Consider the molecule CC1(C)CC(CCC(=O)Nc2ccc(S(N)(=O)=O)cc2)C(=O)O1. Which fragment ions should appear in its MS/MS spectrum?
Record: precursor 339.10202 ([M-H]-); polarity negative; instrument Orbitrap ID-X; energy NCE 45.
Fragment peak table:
s above 30% of base peak: 171.02243
m 5-30%: 77.96488, 78.97272
w below 5%: 295.11118
